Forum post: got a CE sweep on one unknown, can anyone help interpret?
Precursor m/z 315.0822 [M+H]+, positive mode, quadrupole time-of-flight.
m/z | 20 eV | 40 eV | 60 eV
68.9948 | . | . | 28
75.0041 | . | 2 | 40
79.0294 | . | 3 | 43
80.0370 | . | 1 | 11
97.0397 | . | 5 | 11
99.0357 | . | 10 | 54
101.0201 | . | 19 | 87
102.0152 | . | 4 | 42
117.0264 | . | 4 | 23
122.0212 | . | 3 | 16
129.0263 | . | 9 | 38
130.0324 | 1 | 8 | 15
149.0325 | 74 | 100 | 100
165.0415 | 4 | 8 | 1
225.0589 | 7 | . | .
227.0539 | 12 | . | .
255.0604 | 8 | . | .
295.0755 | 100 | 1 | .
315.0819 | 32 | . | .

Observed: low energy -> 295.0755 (C11H9F2N6O2+) base peak; high energy -> 149.0325 (C5H4F3N2+) base peak.
Neutral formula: C11H9F3N6O2
Structure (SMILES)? Cc1nc(Cc2noc(Cn3ccc(C(F)(F)F)n3)n2)no1
